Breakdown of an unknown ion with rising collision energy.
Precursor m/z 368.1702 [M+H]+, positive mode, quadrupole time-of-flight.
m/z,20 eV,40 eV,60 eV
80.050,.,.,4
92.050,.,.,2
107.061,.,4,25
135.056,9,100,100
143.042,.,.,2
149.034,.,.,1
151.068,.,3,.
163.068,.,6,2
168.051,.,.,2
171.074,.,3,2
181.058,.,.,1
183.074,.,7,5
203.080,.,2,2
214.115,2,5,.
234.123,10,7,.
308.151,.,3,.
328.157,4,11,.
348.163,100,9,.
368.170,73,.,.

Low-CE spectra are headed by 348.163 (C17H20F2N5O+); high-CE spectra are headed by 135.056 (C7H7N2O+).
1. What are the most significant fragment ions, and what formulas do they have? 348.163 C17H20F2N5O+, 328.157 C17H19FN5O+, 135.056 C7H7N2O+
2. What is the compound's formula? C17H20F3N5O
3. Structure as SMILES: Cc1ccncc1NC(=O)N(C)CC1CCc2nc(C(F)(F)F)cn2C1
